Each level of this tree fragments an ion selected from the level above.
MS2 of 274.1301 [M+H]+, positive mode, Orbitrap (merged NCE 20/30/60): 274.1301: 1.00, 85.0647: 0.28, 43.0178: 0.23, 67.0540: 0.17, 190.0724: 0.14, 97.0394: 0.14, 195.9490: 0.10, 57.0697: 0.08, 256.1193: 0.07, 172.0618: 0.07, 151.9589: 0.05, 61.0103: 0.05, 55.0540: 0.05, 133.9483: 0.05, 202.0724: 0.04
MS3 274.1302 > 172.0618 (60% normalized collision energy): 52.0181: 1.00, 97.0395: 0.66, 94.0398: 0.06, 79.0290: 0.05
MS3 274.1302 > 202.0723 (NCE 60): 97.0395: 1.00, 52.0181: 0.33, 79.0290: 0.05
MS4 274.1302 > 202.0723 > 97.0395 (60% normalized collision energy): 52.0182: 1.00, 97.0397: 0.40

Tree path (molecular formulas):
C13H16N5O2+ -(C5H10O2)-> C8H6N5+
C13H16N5O2+ -(C4H8O)-> C9H8N5O+
{"formula": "C13H15N5O2", "smiles": "O=C(Nc1cnn(CC2CCCO2)c1)c1cnccn1"}
